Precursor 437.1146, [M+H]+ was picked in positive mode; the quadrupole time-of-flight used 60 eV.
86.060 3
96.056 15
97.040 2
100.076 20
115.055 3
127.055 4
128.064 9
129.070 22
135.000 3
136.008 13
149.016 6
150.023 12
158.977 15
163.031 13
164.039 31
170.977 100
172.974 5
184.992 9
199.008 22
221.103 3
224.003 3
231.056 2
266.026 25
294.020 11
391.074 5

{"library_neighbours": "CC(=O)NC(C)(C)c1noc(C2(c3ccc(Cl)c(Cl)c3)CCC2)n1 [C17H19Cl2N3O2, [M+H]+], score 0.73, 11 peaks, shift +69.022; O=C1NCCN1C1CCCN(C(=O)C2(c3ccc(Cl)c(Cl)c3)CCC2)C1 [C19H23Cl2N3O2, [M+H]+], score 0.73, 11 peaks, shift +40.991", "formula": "C20H22Cl2N4O3", "precursor_ion": "C20H23Cl2N4O3+", "fragments": "266.026 C12H10Cl2N3+; 170.977 C8H5Cl2+; 164.039 C10H9Cl+", "smiles": "O=C(Cn1ccc(NC(=O)C2(c3ccc(Cl)c(Cl)c3)CCC2)n1)N1CCOCC1"}
